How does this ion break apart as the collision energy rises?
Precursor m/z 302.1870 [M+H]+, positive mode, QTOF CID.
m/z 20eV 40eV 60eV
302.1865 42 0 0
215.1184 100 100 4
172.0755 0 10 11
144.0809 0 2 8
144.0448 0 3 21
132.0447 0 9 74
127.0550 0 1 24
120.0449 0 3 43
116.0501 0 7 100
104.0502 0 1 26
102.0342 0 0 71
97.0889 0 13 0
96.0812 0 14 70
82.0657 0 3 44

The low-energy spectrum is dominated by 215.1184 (C13H15N2O+), the high-energy spectrum by 116.0501 (C8H6N+).
Q: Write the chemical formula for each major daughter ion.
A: 215.1184 C13H15N2O+, 172.0755 C11H10NO+, 144.0448 C9H6NO+, 132.0447 C8H6NO+, 127.0550 C10H7+, 120.0449 C7H6NO+, 116.0501 C8H6N+, 104.0502 C7H6N+
Q: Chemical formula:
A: C17H23N3O2
Q: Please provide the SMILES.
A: C1CN(CCC(=O)N(C)C)CCC1Oc1cccc(C#N)c1
